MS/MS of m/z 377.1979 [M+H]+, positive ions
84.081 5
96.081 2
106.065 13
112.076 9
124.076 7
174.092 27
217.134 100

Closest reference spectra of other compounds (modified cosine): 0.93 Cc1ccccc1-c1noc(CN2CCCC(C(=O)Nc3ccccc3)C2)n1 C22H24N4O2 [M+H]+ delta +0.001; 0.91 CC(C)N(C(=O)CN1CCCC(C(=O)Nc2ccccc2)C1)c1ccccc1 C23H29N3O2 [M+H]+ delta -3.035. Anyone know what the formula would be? C22H24N4O2. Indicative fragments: 84.081 = tetrahydropyridinium (piperidine type). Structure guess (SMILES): Cc1ccc(-c2noc(CN3CCCC(C(=O)Nc4ccccc4)C3)n2)cc1. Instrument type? Bruker timsTOF Pro 2. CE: 40 eV. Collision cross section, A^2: 198.9.
